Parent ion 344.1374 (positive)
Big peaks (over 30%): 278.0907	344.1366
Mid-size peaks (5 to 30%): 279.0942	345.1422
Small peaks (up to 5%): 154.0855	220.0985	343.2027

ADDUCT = [M+Na]+
FORMULA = C19H19N3O2
FRAGMENTS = 278.0907 C14H13N3NaO2+
RDBE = 12
SMILES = n1cccc2cccc(NC(=O)CNC(=O)C3CC4C=CC3C4)c12
INSTRUMENT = Bruker timsTOF Pro 2
COLLISION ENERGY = 20 eV
CCS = 184.8
